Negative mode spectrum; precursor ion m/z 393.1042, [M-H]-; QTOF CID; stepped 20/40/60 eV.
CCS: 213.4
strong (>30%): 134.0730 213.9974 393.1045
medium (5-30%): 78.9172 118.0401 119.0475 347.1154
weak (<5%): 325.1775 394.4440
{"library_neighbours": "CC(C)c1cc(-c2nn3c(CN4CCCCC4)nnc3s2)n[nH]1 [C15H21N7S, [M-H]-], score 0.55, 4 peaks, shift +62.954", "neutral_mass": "394.1117", "formula": "C16H23BrN6O", "fragments": "213.9974 C7H9BrN3-; 134.0730 C7H8N3-; 118.0401 C6H4N3-; 78.9172 Br-", "smiles": "CC(C)c1ncc(Br)c(NCC2CC(c3nncn3C)CC2O)n1"}
